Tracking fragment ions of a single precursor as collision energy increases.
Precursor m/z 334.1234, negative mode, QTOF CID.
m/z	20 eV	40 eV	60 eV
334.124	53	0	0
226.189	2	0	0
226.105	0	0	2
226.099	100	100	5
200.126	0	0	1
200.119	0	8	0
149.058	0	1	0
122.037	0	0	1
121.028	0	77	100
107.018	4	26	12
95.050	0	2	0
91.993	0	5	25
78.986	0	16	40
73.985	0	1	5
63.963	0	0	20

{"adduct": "[M-H]-", "fragments": "226.099 C13H12N3O-, 107.018 C3H7O2S-, 78.986 CH3O2S-, 63.963 O2S-", "formula": "C16H21N3O3S", "smiles": "Cc1ccccc1CCc1cc(NC(=O)C(C)S(C)(=O)=O)[nH]n1"}
